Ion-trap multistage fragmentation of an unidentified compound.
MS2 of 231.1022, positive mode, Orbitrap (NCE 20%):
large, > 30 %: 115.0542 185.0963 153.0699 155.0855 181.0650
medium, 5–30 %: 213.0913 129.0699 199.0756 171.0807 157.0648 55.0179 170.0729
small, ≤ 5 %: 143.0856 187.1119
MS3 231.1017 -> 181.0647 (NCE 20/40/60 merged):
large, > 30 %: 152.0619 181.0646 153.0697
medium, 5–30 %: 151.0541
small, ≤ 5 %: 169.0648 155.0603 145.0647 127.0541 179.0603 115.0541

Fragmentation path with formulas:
C14H15O3+ -(CH6O2)-> C13H9O+
The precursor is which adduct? [M+H]+
Molecular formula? C14H14O3
Identify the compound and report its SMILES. COC1=CC(=O)OC(C=Cc2ccccc2)C1
Name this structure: Kawain
